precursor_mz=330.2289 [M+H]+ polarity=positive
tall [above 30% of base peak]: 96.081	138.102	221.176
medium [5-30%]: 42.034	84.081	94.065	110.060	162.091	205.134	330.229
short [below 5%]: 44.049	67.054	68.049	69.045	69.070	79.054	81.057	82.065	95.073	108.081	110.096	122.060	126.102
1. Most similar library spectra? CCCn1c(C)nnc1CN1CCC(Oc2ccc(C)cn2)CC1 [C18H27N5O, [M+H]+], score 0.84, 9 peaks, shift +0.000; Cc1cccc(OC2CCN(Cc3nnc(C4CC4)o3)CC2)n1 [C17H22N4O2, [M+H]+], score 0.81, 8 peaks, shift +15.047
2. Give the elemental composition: C18H27N5O
3. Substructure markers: 84.081 = tetrahydropyridinium (piperidine type)
4. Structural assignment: Cc1cccnc1OC1CCN(Cc2nnc(C(C)C)n2C)CC1
5. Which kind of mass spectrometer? Orbitrap ID-X, MSn scans merged into one pseudo-MS2
6. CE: NCE 15/20/40/60 merged
